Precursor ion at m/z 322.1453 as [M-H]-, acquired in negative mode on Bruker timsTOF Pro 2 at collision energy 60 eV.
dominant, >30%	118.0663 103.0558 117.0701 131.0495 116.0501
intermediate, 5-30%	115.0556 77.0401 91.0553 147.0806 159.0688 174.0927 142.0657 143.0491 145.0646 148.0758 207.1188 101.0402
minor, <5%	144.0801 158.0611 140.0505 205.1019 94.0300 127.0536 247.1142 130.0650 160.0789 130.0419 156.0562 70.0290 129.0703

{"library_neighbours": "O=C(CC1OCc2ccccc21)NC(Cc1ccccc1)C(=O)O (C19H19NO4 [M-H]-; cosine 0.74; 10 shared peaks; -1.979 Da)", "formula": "C20H21NO3", "fragments": "131.0495 C9H7O-; 118.0663 C8H8N-; 117.0701 C9H9-; 116.0501 C8H6N-; 115.0556 C9H7-; 103.0558 C8H7-; 91.0553 C7H7-; 77.0401 C6H5-", "groups": "carboxylic acid; amide; benzene ring; pyrrolidine", "smiles": "c1(CCC(=O)N2CCC(c3ccccc3)C2)ccc(C(=O)O)cc1"}
